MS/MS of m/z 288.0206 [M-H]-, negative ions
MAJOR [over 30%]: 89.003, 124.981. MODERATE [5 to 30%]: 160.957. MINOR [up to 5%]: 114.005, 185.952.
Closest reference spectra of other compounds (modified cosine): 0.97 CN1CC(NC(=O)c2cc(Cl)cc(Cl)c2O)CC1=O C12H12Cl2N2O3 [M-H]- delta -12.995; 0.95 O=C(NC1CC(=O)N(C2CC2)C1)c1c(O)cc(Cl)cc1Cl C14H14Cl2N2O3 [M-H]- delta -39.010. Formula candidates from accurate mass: C7H10ClF2N3O5 (+0.6 ppm), C12H13Cl2NO3 (+2.2 ppm), C13H8ClN3O3 (+8.5 ppm); 50 CHNOPSFCl formulas within 10 ppm. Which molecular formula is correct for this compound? C12H13Cl2NO3. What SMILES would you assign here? O=C(NC1CCCC1O)c1cc(Cl)cc(Cl)c1O. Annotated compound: 3,5-dichloro-2-hydroxy-N-[(1S,2S)-2-hydroxycyclopentyl]benzamide. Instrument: Bruker timsTOF Pro 2. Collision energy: 60 eV. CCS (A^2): 161.5.
